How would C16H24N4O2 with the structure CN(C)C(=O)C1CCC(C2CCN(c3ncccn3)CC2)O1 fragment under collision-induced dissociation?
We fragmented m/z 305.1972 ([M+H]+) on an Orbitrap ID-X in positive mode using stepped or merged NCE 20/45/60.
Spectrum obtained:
**dominant** 108.056; 305.198
**intermediate** 46.065; 72.044; 122.071; 134.071; 180.139; 198.149; 232.145
**minor** 79.054; 81.045; 91.054; 96.056; 97.039; 107.086; 214.134
